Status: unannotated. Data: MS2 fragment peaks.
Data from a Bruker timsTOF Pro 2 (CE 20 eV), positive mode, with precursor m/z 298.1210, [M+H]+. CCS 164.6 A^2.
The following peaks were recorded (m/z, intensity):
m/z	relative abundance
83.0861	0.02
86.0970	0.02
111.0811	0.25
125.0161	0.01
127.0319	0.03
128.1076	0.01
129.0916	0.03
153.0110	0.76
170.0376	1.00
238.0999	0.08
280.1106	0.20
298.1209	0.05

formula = C15H20ClNO3
smiles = Cc1cccc(C(=O)NC(C)(CC(=O)O)C(C)C)c1Cl
